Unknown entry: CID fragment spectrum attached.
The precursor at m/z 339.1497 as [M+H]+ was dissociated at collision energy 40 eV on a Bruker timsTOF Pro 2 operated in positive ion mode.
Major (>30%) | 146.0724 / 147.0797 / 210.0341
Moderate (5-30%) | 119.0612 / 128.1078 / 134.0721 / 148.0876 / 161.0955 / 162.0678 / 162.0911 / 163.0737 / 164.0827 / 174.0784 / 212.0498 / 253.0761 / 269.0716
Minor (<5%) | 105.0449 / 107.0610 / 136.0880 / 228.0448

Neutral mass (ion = [M+H]+): 339.1497 - 1.0073 = 338.1424 Da.
Formula: C15H22N4O3S, +3.4 ppm, RDBE 7 (one of 50 candidates at 10 ppm).
Fragment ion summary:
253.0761 C10H13N4O2S+, loss of C5H10O
212.0498 C8H10N3O2S+, loss of C7H13NO
210.0341 C8H8N3O2S+, loss of C7H15NO
148.0876 C8H10N3+, loss of C7H13NO3S
146.0724 C8H8N3+, loss of C7H15NO3S
134.0721 C7H8N3+, loss of C8H15NO3S
128.1078 C7H14NO+, loss of C8H9N3O2S
Observed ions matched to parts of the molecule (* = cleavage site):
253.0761 *CCN(*)S(=O)(=O)c1cnc2c(c1)c(C)nn2C
212.0498 *S(=O)(=O)c1cnc2c(c1)c(C)nn2C
210.0341 *S(=O)(=O)c1cnc2c(c1)c(C)nn2C
148.0876 *c1cnc2c(c1)c(C)nn2C
Matched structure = 4-({1,3-dimethyl-1H-pyrazolo[3,4-b]pyridin-5-yl}sulfonyl)-3-ethyl-3-methylmorpholine, C15H22N4O3S, c1nc2c(cc1S(=O)(=O)N1CCOCC1(C)CC)c(C)nn2C
